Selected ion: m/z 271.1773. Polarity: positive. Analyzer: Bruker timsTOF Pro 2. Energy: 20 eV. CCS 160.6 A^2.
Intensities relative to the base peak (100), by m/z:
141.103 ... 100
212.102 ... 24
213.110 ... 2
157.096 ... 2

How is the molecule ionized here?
[M+H]+
Neutral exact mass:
270.1692
Formulas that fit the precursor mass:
C12H22N4O3 (+3.1 ppm), C10H24F2N4S (+3.9 ppm), C7H23ClN8O (+6.2 ppm); 7 CHNOPSFCl formulas within 10 ppm
Composition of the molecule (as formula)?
C12H22N4O3
Structural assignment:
CC(C)NC(=O)NC(=O)C(C)N(C)C1CCNC1=O
